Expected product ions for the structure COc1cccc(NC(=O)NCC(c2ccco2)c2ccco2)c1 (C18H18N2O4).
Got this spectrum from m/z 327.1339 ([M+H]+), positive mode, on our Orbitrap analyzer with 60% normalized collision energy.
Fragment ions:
mz,intensity
55.0175,18
65.0382,20
67.0539,22
79.0539,17
81.0332,19
82.0648,31
93.0332,100
105.0696,59
110.0597,26
115.0540,40
133.0646,26
161.0597,24
